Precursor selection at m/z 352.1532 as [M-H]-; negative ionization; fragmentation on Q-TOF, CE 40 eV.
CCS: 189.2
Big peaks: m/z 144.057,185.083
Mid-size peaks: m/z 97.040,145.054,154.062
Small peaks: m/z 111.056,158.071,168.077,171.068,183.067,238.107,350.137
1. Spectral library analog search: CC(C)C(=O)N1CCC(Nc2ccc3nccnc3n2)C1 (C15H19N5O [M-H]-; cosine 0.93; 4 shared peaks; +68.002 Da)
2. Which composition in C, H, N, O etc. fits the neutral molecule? C17H19N7O2
3. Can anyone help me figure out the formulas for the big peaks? 185.083 C10H9N4-; 145.054 C7H5N4-; 144.057 C8H6N3-
4. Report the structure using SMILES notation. c12nccnc1ccc(NC1CCN(c3cc(=O)n(C)c(=O)n3C)C1)n2
